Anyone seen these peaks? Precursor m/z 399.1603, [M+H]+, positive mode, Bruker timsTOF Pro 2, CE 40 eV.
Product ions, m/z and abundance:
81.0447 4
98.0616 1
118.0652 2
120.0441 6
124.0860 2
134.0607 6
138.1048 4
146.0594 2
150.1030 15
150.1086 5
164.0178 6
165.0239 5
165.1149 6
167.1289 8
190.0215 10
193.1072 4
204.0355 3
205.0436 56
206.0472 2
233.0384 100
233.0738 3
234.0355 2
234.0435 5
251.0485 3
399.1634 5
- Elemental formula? C19H22N6O2S
- Proposed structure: COc1ccc(Nc2nc(C(=O)N3CCCC(c4nncn4C)C3)cs2)cc1
- Can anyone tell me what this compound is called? N-(4-methoxyphenyl)-4-[3-(4-methyl-4H-1,2,4-triazol-3-yl)piperidine-1-carbonyl]-1,3-thiazol-2-amine
